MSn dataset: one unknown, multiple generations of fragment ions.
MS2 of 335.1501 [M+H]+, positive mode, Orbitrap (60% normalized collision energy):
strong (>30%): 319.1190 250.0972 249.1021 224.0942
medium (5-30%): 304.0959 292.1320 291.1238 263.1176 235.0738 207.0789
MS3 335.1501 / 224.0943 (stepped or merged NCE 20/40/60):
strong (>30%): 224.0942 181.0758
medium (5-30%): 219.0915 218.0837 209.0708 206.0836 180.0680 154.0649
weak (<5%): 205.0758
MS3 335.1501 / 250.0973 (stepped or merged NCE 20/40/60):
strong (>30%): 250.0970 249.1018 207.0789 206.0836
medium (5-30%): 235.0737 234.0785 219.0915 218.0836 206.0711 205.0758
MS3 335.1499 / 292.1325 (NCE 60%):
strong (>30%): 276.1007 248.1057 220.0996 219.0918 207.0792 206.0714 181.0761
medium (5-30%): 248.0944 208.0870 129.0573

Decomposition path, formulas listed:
C19H19N4O2+, minus C5H7N2O gives C14H12N2O+
C19H19N4O2+, minus C4H7NO gives C15H12N3O+
1. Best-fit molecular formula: C19H18N4O2
2. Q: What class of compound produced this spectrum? Benzimidazoles / Phenylbenzimidazoles
3. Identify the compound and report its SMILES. O(C)c1ccc(-c2nc3ccc(C4=NNC(=O)CC4C)cc3[nH]2)cc1
4. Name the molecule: pimobendan
